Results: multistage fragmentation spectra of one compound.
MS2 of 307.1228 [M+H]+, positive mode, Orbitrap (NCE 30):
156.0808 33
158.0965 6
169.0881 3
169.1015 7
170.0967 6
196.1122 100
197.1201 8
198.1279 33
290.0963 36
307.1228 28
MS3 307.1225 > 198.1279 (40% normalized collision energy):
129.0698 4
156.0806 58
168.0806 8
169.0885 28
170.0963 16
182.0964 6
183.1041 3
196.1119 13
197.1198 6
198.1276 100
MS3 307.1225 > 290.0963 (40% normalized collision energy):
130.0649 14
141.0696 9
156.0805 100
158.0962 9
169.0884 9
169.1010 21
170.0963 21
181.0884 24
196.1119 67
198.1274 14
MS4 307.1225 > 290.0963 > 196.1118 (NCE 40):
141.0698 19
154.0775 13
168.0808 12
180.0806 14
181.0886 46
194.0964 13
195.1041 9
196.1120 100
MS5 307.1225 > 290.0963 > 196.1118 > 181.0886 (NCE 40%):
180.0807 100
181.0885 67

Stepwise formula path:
C14H19N4O2S+ -(H3N)-> C14H16N3O2S+
State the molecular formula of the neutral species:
C14H18N4O2S
Write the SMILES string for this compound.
NS(=O)(=O)CCc1cn(-c2cccc3c2CCCC3)nn1
